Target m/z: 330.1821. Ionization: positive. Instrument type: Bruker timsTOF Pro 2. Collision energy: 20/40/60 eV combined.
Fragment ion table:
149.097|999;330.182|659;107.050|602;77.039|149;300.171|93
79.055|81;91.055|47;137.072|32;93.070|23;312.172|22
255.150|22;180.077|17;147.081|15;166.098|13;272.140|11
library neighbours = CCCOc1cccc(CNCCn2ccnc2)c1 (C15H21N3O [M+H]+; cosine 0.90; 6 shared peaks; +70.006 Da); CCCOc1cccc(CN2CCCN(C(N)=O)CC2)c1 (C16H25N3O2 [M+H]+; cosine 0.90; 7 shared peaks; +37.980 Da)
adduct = [M+H]+
formula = C18H23N3O3
fragments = 300.171 C17H22N3O2+; 149.097 C10H13O+; 137.072 C7H9N2O+; 107.050 C7H7O+; 91.055 C7H7+; 79.055 C6H7+; 77.039 C6H5+
diagnostic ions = 91.055 = benzyl/tropylium, 77.039 = phenyl
name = N-[(3-propoxyphenyl)methyl]-2-{2H,4H,6H,7H-pyrano[4,3-c]pyrazol-2-yl}acetamide
smiles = CCCOc1cccc(CNC(=O)Cn2cc3c(n2)CCOC3)c1
